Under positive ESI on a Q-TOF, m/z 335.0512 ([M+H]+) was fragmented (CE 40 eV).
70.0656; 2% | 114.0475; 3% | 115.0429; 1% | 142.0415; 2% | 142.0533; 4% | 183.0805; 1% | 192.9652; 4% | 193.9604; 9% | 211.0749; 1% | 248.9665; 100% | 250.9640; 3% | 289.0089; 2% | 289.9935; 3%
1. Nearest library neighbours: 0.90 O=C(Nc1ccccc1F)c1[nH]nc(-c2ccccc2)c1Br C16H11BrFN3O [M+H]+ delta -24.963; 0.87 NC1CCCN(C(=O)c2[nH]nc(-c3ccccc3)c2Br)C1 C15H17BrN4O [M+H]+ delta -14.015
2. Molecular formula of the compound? C14H15BrN4O
3. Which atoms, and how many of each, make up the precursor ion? C14H16BrN4O+
4. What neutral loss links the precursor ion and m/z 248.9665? C4H10N2
5. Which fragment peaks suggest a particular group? 70.0656 = pyrrolinium (proline/pyrrolidine immonium)
6. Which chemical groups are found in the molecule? amide; primary amine; benzene ring; pyrrolidine; pyrazole; aryl bromide
7. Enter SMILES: NC1CCN(C(=O)c2[nH]nc(-c3ccccc3)c2Br)C1
